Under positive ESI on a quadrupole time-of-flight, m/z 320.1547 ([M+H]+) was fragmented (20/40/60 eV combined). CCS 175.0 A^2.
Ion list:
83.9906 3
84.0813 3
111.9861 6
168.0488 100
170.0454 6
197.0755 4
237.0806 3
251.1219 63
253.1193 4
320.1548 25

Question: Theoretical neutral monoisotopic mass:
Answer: 319.1467
Question: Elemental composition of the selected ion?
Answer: C15H22N5OS+
Question: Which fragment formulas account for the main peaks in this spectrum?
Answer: 251.1219 C13H19N2OS+; 197.0755 C9H13N2OS+; 168.0488 C8H10NOS+; 111.9861 C4H2NOS+; 84.0813 C5H10N+
Question: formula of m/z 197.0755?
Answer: C9H13N2OS+
Question: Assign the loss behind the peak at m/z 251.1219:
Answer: C2H3N3
Question: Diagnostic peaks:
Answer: 84.0813 = tetrahydropyridinium (piperidine type)
Question: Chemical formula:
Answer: C15H21N5OS
Question: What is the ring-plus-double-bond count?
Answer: 8
Question: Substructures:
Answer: amide, piperidine, thiazole
Question: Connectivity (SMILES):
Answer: CC(C)(C)c1nc(C(=O)N2CCCC(n3cncn3)C2)cs1
